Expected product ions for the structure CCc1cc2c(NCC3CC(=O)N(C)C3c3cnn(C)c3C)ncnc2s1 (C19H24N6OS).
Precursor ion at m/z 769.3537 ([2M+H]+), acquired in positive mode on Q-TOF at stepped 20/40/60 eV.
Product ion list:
110.061; 3,
194.129; 27,
206.129; 29,
206.138; 4,
289.110; 3,
385.180; 100
CCS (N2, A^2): 277.8
